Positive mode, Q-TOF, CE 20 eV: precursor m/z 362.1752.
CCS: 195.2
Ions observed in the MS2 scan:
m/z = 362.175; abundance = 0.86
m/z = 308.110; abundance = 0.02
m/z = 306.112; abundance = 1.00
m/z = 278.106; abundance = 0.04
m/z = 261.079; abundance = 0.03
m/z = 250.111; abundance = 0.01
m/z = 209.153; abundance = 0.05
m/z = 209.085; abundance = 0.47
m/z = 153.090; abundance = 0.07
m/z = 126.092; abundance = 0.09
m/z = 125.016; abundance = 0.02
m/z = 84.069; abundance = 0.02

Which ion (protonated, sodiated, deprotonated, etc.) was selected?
[M+H]+
Formula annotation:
C18H24ClN5O
Structure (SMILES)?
n1(C(C)(C)C)cc(C(=O)N2CCN(Cc3cccc(Cl)c3)CC2)nn1
Compound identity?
1-(1-tert-butyl-1H-1,2,3-triazole-4-carbonyl)-4-[(3-chlorophenyl)methyl]piperazine
